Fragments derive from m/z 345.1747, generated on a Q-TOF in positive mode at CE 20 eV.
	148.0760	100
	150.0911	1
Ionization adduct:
[M+H]+
From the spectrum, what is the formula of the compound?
C18H24N4OS
Assigned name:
N,N-dimethyl-4-{4-[(2-methyl-1,3-thiazol-5-yl)methyl]piperazine-1-carbonyl}aniline
Propose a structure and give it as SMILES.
Cc1ncc(CN2CCN(C(=O)c3ccc(N(C)C)cc3)CC2)s1
